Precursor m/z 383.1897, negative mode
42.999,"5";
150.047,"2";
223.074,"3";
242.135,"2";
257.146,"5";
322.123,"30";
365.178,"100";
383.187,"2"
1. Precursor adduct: [M-H]-
2. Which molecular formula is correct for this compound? C19H25BN4O4
3. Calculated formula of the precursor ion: C19H24BN4O4-
4. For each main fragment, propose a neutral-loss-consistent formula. 365.178 C19H22BN4O3-; 257.146 C14H18BN2O2-; 42.999 BO2-
5. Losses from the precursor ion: H2O (water) to 365.178
6. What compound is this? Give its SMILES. c1cccc(CC(NC(=O)c2cnccn2)C(=O)NC(CC(C)C)B(O)O)c1
7. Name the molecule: Bortezomib
8. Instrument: Orbitrap ID-X
9. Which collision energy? NCE 20
